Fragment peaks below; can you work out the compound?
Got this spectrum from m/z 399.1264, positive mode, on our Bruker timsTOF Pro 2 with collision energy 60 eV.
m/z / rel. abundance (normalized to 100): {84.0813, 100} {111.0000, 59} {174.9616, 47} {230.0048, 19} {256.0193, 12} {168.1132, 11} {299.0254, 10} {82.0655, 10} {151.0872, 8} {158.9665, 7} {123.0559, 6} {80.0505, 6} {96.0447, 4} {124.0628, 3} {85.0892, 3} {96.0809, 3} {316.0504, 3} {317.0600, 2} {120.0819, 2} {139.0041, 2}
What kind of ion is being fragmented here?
[M+H]+
Mass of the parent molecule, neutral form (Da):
398.1179
Fragment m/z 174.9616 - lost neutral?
C11H20N4O
What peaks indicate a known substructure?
84.0813 = tetrahydropyridinium (piperidine type)
Q: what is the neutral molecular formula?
C17H23ClN4O3S
Tentative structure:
O=C1NC2CN(S(=O)(=O)c3cccc(Cl)c3)CCC2N1C1CCNCC1
Give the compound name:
5-(3-chlorobenzenesulfonyl)-1-(piperidin-4-yl)-octahydro-1H-imidazo[4,5-c]pyridin-2-one
